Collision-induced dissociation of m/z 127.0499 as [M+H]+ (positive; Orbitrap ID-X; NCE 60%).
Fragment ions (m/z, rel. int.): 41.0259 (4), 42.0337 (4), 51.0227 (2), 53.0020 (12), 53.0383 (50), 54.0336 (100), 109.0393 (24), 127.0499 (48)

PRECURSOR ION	C5H7N2O2+
FRAGMENTS	109.0393 C5H5N2O+
NEUTRAL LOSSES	H2O (water) to 109.0393
FORMULA	C5H6N2O2
SMILES	Cc1cc(C(=O)O)n[nH]1
